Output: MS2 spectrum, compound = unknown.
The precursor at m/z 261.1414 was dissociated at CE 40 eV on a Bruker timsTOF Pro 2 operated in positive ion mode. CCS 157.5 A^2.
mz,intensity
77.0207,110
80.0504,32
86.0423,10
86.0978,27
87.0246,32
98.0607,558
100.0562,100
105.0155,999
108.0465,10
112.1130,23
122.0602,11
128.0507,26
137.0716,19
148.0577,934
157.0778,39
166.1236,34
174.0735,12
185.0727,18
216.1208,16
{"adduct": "[M+H]+", "precursor_ion": "C12H19F2N2O2+", "formula": "C12H18F2N2O2", "rdbe": "4", "smiles": "CC(C)CC1C(=O)NCCN1C(=O)C1CC1(F)F"}
